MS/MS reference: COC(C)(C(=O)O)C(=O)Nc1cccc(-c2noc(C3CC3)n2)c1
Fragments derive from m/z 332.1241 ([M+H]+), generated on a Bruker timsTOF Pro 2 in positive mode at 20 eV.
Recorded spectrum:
msms <- data.frame(mz = c(69.034, 103.039, 186.067, 188.083, 202.098, 203.082, 218.093, 220.109, 254.093, 286.119, 288.135, 332.124),
  intensity = c(7, 17, 56, 14, 44, 6, 22, 100, 35, 67, 11, 14),
  ion = c("C4H5O+", "C4H7O3+", "C10H8N3O+", "C10H10N3O+", "C11H12N3O+", NA, "C11H12N3O2+", "C11H14N3O2+", "C14H12N3O2+", "C15H16N3O3+", "C15H18N3O3+", "C16H18N3O5+"))
CCS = 184.8
